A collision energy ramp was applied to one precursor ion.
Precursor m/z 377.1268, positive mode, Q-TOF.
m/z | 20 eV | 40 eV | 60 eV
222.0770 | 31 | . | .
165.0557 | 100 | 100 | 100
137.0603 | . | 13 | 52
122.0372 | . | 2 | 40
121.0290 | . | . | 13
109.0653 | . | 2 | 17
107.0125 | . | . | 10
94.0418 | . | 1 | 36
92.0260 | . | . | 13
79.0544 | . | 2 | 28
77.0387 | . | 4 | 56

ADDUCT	[M+H]+
FRAGMENTS	222.0770 C11H12NO4+; 165.0557 C9H9O3+; 137.0603 C8H9O2+; 121.0290 C7H5O2+; 109.0653 C7H9O+; 79.0544 C6H7+; 77.0387 C6H5+
FORMULA	C19H21ClN2O4
NAME	N-[(5-chloro-2-methylphenyl)methyl]-2-[(3,4-dimethoxyphenyl)formamido]acetamide
SMILES	COc1ccc(C(=O)NCC(=O)NCc2cc(Cl)ccc2C)cc1OC
